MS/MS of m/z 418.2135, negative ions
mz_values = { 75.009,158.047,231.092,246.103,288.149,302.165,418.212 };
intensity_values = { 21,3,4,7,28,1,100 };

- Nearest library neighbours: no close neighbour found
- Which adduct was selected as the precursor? [M-H]-
- Formula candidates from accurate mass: C25H29N3O3 (-0.3 ppm), C22H36ClF2NS (-4.1 ppm), C15H30ClF4N7 (+4.9 ppm); 42 CHNOPSFCl formulas within 5 ppm
- Suggest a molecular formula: C25H29N3O3
- Canonical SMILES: CC(C)N(CCCCOCC(=O)O)c1cnc(-c2ccccc2)c(-c2ccccc2)n1
- Instrument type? Orbitrap ID-X, MSn scans merged into one pseudo-MS2
- Collision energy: stepped or merged NCE 20/40/45/60
